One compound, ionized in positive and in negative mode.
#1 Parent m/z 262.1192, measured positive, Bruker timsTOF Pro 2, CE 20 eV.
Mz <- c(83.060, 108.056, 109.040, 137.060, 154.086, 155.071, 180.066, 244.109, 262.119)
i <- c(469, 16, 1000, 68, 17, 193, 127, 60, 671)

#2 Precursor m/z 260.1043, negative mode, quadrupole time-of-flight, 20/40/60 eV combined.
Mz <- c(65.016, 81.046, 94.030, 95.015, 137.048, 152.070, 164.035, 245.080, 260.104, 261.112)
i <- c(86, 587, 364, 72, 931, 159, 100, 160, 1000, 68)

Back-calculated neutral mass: 261.1119 from 262.1192 as [M+H]+; 261.1116 from 260.1043 as [M-H]-.
1. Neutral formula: C13H15N3O3
2. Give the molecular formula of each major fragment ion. from the [M-H]- precursor, 245.080 C12H11N3O3-, 164.035 C8H6NO3-, 137.048 C7H7NO2-, 94.030 C5H4NO-, 81.046 C4H5N2-
3. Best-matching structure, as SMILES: COc1cc(NC(=O)c2cnn(C)c2)cc(OC)c1
4. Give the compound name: N-(3,5-dimethoxyphenyl)-1-methyl-1H-pyrazole-4-carboxamide
